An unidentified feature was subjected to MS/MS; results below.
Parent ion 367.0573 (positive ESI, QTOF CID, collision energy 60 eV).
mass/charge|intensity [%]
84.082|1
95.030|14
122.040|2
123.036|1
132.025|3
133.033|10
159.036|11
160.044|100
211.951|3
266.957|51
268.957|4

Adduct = [M+H]+
Neutral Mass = 366.0492
Precursor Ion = C15H17BrFN4O+
Fragments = 266.957 C10H5BrFN2O+, 160.044 C9H5FN2+, 95.030 C6H4F+
Formula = C15H16BrFN4O
Smiles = NC1CCN(C(=O)c2nn(-c3ccc(F)cc3)cc2Br)CC1
